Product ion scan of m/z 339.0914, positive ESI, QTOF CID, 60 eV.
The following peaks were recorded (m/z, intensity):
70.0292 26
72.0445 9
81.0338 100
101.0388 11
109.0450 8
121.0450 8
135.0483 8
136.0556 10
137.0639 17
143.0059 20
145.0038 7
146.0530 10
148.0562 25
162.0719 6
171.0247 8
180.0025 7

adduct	[M+H]+
formula	C16H16ClFN2O3
fragments	148.0562 C9H7FN+; 146.0530 C10H7F+; 143.0059 C7H5ClF+; 137.0639 C8H8FN+; 136.0556 C8H7FN+; 101.0388 C8H5+; 81.0338 C5H5O+; 70.0292 C3H4NO+
smiles	O=C(NCc1ccco1)N1CCOC(c2ccc(F)c(Cl)c2)C1
